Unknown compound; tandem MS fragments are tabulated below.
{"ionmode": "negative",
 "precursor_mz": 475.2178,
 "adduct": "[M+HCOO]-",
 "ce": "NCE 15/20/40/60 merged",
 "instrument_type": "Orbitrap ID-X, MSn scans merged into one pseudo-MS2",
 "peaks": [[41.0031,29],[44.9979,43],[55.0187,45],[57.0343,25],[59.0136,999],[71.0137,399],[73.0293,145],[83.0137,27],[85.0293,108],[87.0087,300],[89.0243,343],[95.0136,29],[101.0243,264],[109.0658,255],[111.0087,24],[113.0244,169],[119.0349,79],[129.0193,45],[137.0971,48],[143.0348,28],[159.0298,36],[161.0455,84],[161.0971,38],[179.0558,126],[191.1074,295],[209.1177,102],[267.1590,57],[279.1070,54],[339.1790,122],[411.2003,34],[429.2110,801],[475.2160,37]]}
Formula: C21H34O9
Smiles: CC1=C2CC(O)(C(C)(C)O)C(OC3OC(CO)C(O)C(O)C3O)CC(C)C2CC1=O
